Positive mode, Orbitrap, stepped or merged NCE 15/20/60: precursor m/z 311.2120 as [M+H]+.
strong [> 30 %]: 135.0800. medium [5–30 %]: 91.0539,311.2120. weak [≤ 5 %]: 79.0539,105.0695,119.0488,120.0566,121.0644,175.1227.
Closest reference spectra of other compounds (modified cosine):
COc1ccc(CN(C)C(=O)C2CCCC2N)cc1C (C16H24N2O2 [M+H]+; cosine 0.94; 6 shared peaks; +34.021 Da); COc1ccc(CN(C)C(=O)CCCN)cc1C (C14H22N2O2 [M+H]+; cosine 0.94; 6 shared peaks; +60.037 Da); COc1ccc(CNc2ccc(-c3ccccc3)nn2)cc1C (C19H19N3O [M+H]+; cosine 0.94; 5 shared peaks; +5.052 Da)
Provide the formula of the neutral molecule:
C20H26N2O
Elemental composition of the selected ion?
C20H27N2O+
Anything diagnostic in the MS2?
91.0539 = benzyl/tropylium
Propose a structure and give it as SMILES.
COc1ccc(CN2CCN(c3ccccc3C)CC2)cc1C
